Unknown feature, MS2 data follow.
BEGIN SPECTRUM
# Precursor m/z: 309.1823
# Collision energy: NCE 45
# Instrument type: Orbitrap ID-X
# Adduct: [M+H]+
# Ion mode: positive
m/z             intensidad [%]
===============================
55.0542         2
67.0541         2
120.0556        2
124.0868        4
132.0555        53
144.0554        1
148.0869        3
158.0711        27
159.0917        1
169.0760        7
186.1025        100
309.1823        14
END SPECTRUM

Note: [M+H]+ assumed; M = 309.1823 - 1.0073 = 308.1750 Da.
Candidates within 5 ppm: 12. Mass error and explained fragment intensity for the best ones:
C17H20N6 +0.3 ppm, 100%
C9H21F5N6 +0.8 ppm, 49%
C9H24N8O2S +2.4 ppm, 4%
C14H21FN6O -3.5 ppm, 96%
C16H24F4O -4.2 ppm, 65%
Preferred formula C17H20N6 -- +0.3 ppm, RDBE 11, strongest fragment support.
So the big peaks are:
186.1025 C11H12N3+, loss of C6H9N3
169.0760 C11H9N2+, loss of C6H12N4
158.0711 C9H8N3+, loss of C8H13N3
132.0555 C7H6N3+, loss of C10H15N3
124.0868 C6H10N3+, loss of C11H11N3
Cleaved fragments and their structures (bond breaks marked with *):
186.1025 *C1CCCN(c2ncccc2C#N)C1
124.0868 *N(C)c1ncc(C)cn1
Output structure Cc1cnc(N(C)C2CCCN(c3ncccc3C#N)C2)nc1, formula C17H20N6.
